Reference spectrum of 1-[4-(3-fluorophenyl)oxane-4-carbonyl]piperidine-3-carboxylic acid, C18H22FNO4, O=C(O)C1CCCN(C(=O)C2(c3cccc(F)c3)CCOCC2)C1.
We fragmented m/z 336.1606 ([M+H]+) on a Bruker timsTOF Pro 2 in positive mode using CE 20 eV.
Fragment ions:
MZ: 112.0764 130.0868 135.0602 149.0772 161.0764 179.0871 318.1509 336.1607
RelativeIntensity: 0.04 0.12 0.03 0.04 0.05 1.00 0.04 0.29
Collision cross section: 168.3
